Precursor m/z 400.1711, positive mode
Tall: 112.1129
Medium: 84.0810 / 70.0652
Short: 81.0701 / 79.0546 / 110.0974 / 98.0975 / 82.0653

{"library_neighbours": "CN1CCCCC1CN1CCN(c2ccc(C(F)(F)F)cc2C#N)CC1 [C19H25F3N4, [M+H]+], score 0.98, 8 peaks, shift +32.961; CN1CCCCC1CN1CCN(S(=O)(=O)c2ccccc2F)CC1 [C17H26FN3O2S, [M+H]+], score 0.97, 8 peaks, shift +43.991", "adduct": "[M+H]+", "neutral_mass": "399.1628", "formula": "C18H26FN3O4S", "fragments": "112.1129 C7H14N+; 84.0810 C5H10N+; 81.0701 C6H9+; 70.0652 C4H8N+", "smiles": "CN1CCCCC1CN1CCN(S(=O)(=O)c2cc(F)cc(C(=O)O)c2)CC1", "name": "3-fluoro-5-({4-[(1-methylpiperidin-2-yl)methyl]piperazin-1-yl}sulfonyl)benzoic acid", "instrument": "Bruker timsTOF Pro 2", "collision_energy": "60 eV", "ccs": "191.1"}
